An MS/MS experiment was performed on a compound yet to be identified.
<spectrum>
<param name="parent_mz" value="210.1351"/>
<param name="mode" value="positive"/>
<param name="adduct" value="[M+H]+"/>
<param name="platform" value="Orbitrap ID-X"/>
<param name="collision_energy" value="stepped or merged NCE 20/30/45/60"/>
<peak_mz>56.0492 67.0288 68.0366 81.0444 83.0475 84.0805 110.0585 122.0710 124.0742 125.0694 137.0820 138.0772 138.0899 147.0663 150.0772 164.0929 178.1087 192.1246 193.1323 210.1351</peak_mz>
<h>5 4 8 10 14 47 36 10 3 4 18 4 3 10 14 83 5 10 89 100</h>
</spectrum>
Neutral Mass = 209.1277
Precursor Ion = C9H16N5O+
Fragments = 193.1323 C9H15N5+, 164.0929 C7H10N5+, 84.0805 C5H10N+
Diagnostic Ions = 84.0805 = tetrahydropyridinium (piperidine type)
Formula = C9H15N5O
Rdbe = 5
Class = Amines
Groups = aniline nitrogen, piperidine, pyrimidine
Smiles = N=c1nc(N2CCCCC2)cc(N)n1O
Name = minoxidil
